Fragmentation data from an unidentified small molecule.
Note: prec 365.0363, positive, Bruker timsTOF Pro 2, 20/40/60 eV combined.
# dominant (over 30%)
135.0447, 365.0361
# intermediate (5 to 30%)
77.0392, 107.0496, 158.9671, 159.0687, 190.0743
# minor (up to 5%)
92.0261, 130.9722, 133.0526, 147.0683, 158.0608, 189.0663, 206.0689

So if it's [M+H]+, the molecule itself is 365.0363 - 1.0073 = 364.0290 Da.
Accurate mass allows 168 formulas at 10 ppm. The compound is C16H13ClN2O4S (+1.6 ppm, 11 rings plus double bonds).
With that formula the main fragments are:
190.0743 C10H10N2O2+, loss of C6H4ClO2S
158.9671 C6H4ClOS+, loss of C10H10N2O3
107.0496 C7H7O+, loss of C9H7ClN2O3S
77.0392 C6H5+, loss of C10H9ClN2O4S; phenyl
Matched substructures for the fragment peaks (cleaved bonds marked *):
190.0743 *Cc1noc(-c2ccc(OC)cc2)n1
107.0496 *c1ccc(OC)cc1
The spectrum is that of 3-[(3-chlorobenzenesulfonyl)methyl]-5-(4-methoxyphenyl)-1,2,4-oxadiazole, C16H13ClN2O4S, SMILES COc1ccc(-c2nc(CS(=O)(=O)c3cccc(Cl)c3)no2)cc1.
